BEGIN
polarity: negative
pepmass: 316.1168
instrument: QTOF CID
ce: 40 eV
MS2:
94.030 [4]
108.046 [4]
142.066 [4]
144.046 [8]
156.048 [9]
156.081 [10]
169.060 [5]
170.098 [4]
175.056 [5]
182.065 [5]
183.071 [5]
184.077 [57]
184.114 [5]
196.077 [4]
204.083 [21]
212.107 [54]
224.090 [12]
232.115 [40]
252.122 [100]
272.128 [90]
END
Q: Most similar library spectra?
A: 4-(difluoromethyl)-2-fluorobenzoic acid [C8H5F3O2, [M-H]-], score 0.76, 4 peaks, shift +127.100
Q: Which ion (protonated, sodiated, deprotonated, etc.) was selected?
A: [M-H]-
Q: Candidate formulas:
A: C15H18F3NO3 (+0.6 ppm), C18H17F2NO2 (+4.2 ppm), C10H25ClN3O4P (-9.6 ppm), C13H20FN3O3S (+9.9 ppm); 45 CHNOPSFCl formulas within 10 ppm
Q: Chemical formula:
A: C15H18F3NO3
Q: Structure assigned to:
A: 5-{[9-(trifluoromethyl)-6-azaspiro[3.5]nonan-6-yl]methyl}furan-2-carboxylic acid
Q: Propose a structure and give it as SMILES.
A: O=C(O)c1ccc(CN2CCC(C(F)(F)F)C3(CCC3)C2)o1
